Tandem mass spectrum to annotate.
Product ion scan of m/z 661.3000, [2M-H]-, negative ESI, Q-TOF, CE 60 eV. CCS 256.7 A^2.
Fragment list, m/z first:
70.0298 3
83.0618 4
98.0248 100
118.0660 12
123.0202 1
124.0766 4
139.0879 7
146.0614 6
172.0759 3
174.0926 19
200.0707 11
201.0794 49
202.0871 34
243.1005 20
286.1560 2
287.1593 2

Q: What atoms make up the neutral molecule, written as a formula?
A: C17H21N3O4
Q: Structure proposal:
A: c1cc(C(C)C(=O)O)ccc1NC(=O)CCc1nc(C(C)C)no1
Q: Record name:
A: 2-(4-{3-[3-(propan-2-yl)-1,2,4-oxadiazol-5-yl]propanamido}phenyl)propanoic acid
